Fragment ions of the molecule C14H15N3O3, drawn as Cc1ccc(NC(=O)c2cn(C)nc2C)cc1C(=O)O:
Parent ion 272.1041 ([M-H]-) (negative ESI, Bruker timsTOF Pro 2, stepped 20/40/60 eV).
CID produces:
strong (>30%): 95.062 [C5H7N2-] 106.067 [C7H8N-] 130.066 187.088 228.114 [C13H14N3O-] 272.103 [C14H14N3O3-]
medium (5-30%): 93.046 [C5H5N2-] 121.040 [C6H5N2O-] 146.060 [C9H8NO-] 160.076 171.056 171.092 200.108
weak (<5%): 132.082 158.060
